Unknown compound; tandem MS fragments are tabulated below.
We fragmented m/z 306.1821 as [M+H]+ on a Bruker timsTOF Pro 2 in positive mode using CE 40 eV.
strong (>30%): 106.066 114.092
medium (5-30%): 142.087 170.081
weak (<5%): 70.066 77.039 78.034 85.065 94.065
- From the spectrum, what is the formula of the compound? C16H23N3O3
- SMILES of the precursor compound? CN(CCc1ccncc1)C(=O)CN1CCCCC(O)C1=O
